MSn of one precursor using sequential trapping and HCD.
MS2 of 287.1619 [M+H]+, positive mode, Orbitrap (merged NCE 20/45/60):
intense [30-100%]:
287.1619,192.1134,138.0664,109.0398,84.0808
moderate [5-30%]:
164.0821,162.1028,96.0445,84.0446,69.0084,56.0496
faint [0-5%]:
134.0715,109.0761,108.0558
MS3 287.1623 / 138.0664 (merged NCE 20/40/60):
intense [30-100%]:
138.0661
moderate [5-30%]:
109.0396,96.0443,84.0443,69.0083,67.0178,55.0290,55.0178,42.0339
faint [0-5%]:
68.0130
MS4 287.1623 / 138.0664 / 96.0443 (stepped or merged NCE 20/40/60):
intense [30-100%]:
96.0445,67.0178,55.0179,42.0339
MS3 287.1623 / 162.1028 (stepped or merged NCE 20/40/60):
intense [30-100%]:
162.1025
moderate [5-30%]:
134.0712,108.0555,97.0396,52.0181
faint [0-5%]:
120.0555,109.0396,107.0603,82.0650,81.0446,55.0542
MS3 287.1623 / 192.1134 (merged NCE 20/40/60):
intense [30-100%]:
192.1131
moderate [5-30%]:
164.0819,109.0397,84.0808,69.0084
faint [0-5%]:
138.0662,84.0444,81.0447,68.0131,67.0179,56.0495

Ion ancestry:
C14H19N6O+, minus C8H11N3 gives C6H8N3O+, minus CH2N2 gives C5H6NO+
C14H19N6O+, minus C5H7N3O gives C9H12N3+
C14H19N6O+, minus C4H5N3 gives C10H14N3O+
1. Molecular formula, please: C14H18N6O
2. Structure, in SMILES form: Cc1cc(=O)[nH]c(N2CCCC(Nc3cnccn3)C2)n1
